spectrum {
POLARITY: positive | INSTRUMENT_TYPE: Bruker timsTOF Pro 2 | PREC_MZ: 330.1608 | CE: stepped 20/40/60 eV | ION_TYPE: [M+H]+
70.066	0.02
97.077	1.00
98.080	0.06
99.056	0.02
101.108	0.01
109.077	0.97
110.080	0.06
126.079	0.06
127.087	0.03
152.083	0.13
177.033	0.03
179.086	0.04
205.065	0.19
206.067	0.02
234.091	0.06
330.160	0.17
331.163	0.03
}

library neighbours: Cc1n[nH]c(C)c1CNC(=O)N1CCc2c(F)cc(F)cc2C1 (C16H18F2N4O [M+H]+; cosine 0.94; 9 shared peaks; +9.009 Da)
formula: C13H23N5O3S
smiles: C1CN(S(C)(=O)=O)CCCN1C(=O)NCc1cnn(C)c1C
